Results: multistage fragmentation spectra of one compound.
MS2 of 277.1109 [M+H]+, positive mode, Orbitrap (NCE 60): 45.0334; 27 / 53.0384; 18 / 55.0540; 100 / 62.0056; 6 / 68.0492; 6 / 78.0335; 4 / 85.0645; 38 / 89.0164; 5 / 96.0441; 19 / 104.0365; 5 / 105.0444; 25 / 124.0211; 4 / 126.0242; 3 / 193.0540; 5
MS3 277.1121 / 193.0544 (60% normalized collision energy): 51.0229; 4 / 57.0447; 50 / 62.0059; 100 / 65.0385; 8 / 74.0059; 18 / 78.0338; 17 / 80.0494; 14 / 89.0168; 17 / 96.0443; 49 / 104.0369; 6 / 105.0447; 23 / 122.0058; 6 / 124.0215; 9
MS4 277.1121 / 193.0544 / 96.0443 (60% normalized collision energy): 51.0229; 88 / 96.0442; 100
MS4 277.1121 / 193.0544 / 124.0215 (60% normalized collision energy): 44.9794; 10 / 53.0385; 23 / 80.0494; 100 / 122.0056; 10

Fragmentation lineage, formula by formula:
C13H17N4OS+, minus C5H8O gives C8H9N4S+
{"formula": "C13H16N4OS", "smiles": "COC1CC(N(C)c2nnc(-c3ccccn3)s2)C1"}
